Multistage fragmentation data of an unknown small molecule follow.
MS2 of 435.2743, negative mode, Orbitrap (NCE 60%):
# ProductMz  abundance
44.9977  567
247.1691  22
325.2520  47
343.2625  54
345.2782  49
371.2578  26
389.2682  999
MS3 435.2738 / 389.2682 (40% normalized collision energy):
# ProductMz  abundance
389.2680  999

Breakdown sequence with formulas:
C25H39O6-, minus CH2O2 gives C24H37O4-
ADDUCT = [M+HCOO]-
FORMULA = C24H38O4
NAME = 12-Ketolithocholic acid
SMILES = CC(CCC(=O)O)C1CCC2C3CCC4CC(O)CCC4(C)C3CC(=O)C12C
